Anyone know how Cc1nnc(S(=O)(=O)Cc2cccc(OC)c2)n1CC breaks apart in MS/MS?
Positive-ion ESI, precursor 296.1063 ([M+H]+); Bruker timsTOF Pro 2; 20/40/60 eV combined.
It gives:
BIG PEAKS (over 30%)	121.065 [C8H9O+] / 232.145 / 91.054 [C7H7+]
MID-SIZE PEAKS (5 to 30%)	77.039 [C6H5+] / 204.114 / 78.046 [C6H6+] / 96.056 [C4H6N3+] / 189.090
SMALL PEAKS (up to 5%)	106.042 / 160.086 / 188.083 / 65.039 [C5H5+] / 217.121
